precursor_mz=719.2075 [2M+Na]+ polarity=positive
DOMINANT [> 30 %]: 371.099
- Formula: C18H15F3N2O2
- How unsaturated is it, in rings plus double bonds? 11
- Instrument: Bruker timsTOF Pro 2
- Energy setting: 20/40/60 eV combined
- Collision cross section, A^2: 245.8
